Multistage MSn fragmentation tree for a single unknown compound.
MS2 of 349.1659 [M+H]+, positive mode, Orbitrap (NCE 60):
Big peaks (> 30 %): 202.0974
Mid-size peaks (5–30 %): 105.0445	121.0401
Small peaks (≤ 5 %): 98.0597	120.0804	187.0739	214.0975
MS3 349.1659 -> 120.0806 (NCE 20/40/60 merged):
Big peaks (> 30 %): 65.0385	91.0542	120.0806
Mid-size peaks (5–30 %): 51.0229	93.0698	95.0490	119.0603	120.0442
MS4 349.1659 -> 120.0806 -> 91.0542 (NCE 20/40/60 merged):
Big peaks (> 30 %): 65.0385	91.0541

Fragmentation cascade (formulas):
C20H21N4O2+ -(C12H11N3O2)-> C8H10N+ -(CH3N)-> C7H7+
- Formula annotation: C20H20N4O2
- Predicted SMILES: CCc1cc(=O)n(CC(=O)Nc2ccccc2C)c(-c2ccncc2)n1
